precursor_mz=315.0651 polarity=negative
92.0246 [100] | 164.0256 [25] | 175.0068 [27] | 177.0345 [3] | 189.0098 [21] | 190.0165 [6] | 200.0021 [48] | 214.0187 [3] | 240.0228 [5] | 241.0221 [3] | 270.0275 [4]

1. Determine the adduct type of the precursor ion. [M-H]-
2. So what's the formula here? C15H13ClN4O2
3. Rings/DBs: 11
4. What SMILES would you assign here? CCOC(=O)Nc1c(-c2ccc(Cl)cc2)nc2ncccn12
5. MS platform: Bruker timsTOF Pro 2
6. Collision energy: 60 eV
7. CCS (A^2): 182.4
